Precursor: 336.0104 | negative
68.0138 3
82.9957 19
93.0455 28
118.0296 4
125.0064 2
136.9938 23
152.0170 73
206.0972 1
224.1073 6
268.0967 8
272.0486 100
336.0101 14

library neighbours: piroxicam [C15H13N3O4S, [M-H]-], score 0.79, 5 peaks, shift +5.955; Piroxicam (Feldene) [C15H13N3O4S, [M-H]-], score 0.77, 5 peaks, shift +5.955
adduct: [M-H]-
neutral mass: 337.0191
candidate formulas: C9H4F5N7S (+2.3 ppm), C16H7F4NOS (-2.3 ppm), C15H5FN5O2P (+3.5 ppm), C13H11N3O4S2 (-4.2 ppm), C10H12ClF4NO3S (+4.2 ppm); 50 CHNOPSFCl formulas within 5 ppm
formula: C13H11N3O4S2
fragments: 272.0486 C13H10N3O2S-, 152.0170 C7H6NOS-, 136.9938 C6H3NOS-, 93.0455 C5H5N2-, 82.9957 C4H3S-
class: Carboxylic acids and derivatives / Amino acids, peptides, and analogues
smiles: CN1C(C(=O)Nc2ccccn2)=C(O)c2sccc2S1(=O)=O
name: tenoxicam
instrument: Orbitrap ID-X
collision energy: stepped or merged NCE 15/20/60
